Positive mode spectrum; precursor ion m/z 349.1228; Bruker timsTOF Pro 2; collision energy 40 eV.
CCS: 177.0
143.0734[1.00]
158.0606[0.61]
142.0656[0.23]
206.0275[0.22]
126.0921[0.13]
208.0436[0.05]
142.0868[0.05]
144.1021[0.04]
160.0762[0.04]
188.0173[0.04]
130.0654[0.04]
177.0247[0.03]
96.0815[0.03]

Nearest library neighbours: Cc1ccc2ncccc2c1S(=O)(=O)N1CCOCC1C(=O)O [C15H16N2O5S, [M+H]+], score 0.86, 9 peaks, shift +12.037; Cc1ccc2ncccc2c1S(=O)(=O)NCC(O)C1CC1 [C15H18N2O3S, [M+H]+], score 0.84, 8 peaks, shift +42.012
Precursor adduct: [M+H]+
Which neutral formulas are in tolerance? C10H26ClN4O3PS (+1.0 ppm), C15H14F2N6O2 (+2.6 ppm), C17H20N2O4S (+3.3 ppm), C12H18ClF5N4 (+4.3 ppm); 93 CHNOPSFCl formulas within 10 ppm
Formula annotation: C17H20N2O4S
Candidate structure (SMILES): CCC1C(C(=O)O)CCN1S(=O)(=O)c1c(C)ccc2ncccc12
Name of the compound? 2-ethyl-1-[(6-methylquinolin-5-yl)sulfonyl]pyrrolidine-3-carboxylic acid
